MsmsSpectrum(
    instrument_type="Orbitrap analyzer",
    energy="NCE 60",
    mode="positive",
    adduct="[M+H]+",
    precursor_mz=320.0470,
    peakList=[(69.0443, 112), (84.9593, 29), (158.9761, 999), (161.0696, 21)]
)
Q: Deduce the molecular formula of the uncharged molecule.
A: C14H11Cl2N5
Q: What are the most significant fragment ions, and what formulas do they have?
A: 158.9761 C7H5Cl2+; 69.0443 C3H5N2+
Q: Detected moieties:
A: benzene ring, imidazole, pyrimidine, aryl chloride
Q: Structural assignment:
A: Clc1ccc(CNc2cc(-n3ccnc3)ncn2)c(Cl)c1
